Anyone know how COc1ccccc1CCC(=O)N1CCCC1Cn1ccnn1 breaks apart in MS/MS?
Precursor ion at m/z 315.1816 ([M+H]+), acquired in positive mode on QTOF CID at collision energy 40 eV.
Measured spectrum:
above 30% of base peak | 91.055 [C7H7+]	121.066 [C8H9O+]	246.150 [C15H20NO2+]
5-30% | 84.082 [C5H10N+]	93.071 [C7H9+]
below 5% | 125.085	135.081 [C9H11O+]	231.126 [C12H15N4O+]
